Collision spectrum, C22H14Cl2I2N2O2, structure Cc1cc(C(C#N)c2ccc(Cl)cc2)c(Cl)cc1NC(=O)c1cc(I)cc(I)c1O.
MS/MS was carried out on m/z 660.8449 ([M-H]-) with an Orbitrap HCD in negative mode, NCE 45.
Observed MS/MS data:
Major, > 30 %: 126.9047 [I-] | Moderate, 5–30 %: 344.8263 [C6H3I2O-],315.0086 [C16H9Cl2N2O-],279.0320 [C16H8ClN2O-] | Minor, ≤ 5 %: 660.8420 [C22H13Cl2I2N2O2-],216.9149 [C6H2IO-]
